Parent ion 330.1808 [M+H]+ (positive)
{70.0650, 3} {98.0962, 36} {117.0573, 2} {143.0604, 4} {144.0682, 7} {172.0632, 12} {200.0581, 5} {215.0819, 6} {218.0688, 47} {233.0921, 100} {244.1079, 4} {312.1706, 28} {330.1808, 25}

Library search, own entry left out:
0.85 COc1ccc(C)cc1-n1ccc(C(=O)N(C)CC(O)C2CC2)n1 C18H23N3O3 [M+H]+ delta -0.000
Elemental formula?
C18H23N3O3
Is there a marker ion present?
70.0650 = pyrrolinium (proline/pyrrolidine immonium)
Annotated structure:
COc1ccc(C)cc1-n1cnc(C(=O)N2CCCC2(C)CO)c1
Instrument:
Orbitrap ID-X
Which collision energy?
merged NCE 20/30/60
